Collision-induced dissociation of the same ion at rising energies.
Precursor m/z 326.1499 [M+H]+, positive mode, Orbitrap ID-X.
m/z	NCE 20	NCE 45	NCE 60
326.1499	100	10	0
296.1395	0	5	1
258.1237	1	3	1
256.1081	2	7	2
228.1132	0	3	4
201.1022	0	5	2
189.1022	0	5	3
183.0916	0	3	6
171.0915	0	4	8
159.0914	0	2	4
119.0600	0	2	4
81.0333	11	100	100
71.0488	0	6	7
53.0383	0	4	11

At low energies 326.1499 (C18H20N3O3+) dominates the spectrum; 81.0333 (C5H5O+) does so at high energies.
Fragments	81.0333 C5H5O+, 53.0383 C4H5+
Formula	C18H19N3O3
Smiles	O=C(Cn1c(C2CCCO2)nc2ccccc21)NCc1ccco1
